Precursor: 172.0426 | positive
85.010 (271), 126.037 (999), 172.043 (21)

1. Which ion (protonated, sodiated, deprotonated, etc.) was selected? [M+H]+
2. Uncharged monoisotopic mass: 171.0354
3. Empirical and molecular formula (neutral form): C7H9NO2S
4. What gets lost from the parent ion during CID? CH2O2 (formic acid (or H2O + CO)) to 126.037
5. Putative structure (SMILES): Cc1nc(CC(=O)O)c(C)s1
6. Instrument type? Orbitrap ID-X
7. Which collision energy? NCE 30%
